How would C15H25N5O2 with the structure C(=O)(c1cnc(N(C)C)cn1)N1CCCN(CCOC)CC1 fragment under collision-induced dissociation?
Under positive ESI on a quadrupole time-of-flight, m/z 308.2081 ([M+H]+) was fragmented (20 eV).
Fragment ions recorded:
95.0607 (2, C5H7N2+), 116.1074 (9, C6H14NO+), 150.0666 (42, C7H8N3O+), 157.1338 (3, C8H17N2O+), 207.1243 (57, C10H15N4O+), 265.1664 (6, C13H21N4O2+), 276.1829 (2, C14H22N5O+), 308.2084 (100, C15H26N5O2+)
